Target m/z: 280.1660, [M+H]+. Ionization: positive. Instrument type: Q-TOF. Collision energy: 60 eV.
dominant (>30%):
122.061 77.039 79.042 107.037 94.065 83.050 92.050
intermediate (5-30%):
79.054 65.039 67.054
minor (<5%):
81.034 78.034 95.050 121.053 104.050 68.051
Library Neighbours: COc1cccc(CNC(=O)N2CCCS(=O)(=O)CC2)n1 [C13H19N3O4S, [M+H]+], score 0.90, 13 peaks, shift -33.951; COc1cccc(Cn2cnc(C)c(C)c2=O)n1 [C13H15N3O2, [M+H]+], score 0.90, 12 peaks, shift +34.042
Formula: C14H21N3O3
Fragments: 122.061 C7H8NO+, 79.042 C5H5N+, 77.039 C6H5+
Smiles: c1cc(CNC(=O)N(C)CC2CCOC2)nc(OC)c1
